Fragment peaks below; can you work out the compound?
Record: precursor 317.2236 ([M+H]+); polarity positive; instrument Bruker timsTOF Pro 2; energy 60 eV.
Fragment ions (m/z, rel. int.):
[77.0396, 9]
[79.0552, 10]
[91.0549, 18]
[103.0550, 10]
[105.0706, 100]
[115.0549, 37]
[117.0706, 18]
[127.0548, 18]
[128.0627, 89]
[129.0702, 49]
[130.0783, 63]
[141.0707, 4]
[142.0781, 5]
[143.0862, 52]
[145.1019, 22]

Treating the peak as [M+H]+ leaves a neutral of 317.2236 - 1.0073 = 316.2163 Da.
Elemental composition C19H28N2O2 (+3.9 ppm, RDBE 7), picked from 13 formulas within 10 ppm.
The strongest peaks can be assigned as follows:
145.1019 C11H13+, loss of C8H16N2O2
143.0862 C11H11+, loss of C8H18N2O2
130.0783 C10H10+, loss of C9H19N2O2
129.0702 C10H9+, loss of C9H20N2O2
128.0627 C10H8+, loss of C9H21N2O2
115.0549 C9H7+, loss of C10H22N2O2
105.0706 C8H9+, loss of C11H20N2O2
Candidate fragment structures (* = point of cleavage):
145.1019 *CC(C*)Cc1ccc(C)cc1
143.0862 *CC(C*)Cc1ccc(C)cc1
115.0549 *C(*)Cc1ccc(C)cc1
105.0706 *Cc1ccc(C)cc1
In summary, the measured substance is Cc1ccc(CC2CN(C(=O)NCC3CC(C)OC3C)C2)cc1, of composition C19H28N2O2.
